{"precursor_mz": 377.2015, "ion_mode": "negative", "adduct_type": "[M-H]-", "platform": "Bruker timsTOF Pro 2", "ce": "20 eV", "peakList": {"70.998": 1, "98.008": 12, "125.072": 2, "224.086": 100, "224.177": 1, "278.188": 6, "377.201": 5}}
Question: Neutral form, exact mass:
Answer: 378.2089
Question: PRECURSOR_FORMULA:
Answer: C19H29N4O2S-
Question: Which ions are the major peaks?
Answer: 278.188 C15H24N3O2-; 224.086 C10H14N3OS-; 98.008 C4H4NS-
Question: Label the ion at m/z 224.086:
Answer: C10H14N3OS-
Question: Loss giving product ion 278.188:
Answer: C4H5NS
Question: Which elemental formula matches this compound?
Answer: C19H30N4O2S
Question: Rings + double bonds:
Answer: 7
Question: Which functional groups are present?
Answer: amide; urea; piperidine; thiazole; long alkyl chain
Question: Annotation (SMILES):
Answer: Cc1ncsc1C(=O)NC1CCN(C(=O)NC2CCCCCCC2)CC1
